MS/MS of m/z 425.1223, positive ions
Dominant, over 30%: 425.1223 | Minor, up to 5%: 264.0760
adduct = [M+H]+
candidate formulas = C22H15F3N4O2 (+0.7 ppm), C12H24F3N4O5PS (-1.6 ppm), C27H18ClFN2 (+1.8 ppm), C12H22ClN8O5P (+2.6 ppm), C16H25F5O3S2 (-3.5 ppm); 127 CHNOPSFCl formulas within 5 ppm
formula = C22H15F3N4O2
fragments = 264.0760 C15H10N3O2+
smiles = Nc1nccc(Oc2ccc3c(C(=O)Nc4cccc(C(F)(F)F)c4)cccc3c2)n1
instrument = Orbitrap ID-X
collision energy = NCE 20%
